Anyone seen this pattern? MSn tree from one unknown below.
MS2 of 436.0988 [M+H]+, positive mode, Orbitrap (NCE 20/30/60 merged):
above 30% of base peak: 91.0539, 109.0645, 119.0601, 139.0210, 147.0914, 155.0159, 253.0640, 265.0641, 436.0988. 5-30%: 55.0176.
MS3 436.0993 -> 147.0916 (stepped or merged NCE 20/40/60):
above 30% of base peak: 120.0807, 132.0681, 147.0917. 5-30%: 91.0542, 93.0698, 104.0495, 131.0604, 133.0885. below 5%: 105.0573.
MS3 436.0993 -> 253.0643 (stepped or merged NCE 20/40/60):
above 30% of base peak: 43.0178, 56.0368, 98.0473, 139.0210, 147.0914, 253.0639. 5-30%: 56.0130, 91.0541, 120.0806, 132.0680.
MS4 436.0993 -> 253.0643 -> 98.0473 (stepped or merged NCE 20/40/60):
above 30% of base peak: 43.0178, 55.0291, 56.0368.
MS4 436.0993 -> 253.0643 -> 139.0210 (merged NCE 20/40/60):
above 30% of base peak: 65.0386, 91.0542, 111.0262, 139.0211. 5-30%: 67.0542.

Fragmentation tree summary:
C19H22N3O5S2+ -(C8H9NO2S)-> C11H13N2O3S+ -(C7H7O2S)-> C4H6N2O+
C19H22N3O5S2+ -(C8H9NO2S)-> C11H13N2O3S+ -(C4H6N2O2)-> C7H7OS+
Formula: C19H21N3O5S2
Smiles: Cc1ccc(S(=O)(=O)NCCc2nc(CS(=O)(=O)c3ccc(C)cc3)no2)cc1
Name: 4-METHYL-N-(2-{3-[(4-METHYLBENZENESULFONYL)METHYL]-1,2,4-OXADIAZOL-5-YL}ETHYL)BENZENE-1-SULFONAMIDE
